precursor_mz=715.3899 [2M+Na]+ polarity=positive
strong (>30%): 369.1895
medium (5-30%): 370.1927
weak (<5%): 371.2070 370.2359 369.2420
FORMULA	C18H26N4O3
INSTRUMENT	Bruker timsTOF Pro 2
COLLISION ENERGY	20 eV
CCS	271.9
